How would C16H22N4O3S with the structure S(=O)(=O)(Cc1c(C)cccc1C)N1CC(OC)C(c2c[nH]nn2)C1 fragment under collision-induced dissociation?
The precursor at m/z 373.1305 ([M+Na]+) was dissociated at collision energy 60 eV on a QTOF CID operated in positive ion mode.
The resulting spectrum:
79.0513 [2%]; 79.0539 [2%]
91.0554 [30%]; 93.0705 [7%]
103.0524 [2%]; 103.0560 [3%]
104.0624 [3%]; 104.0650 [4%]
105.0656 [3%]; 117.0653 [3%]
117.0704 [20%]; 119.0859 [100%]
CCS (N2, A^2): 182.9
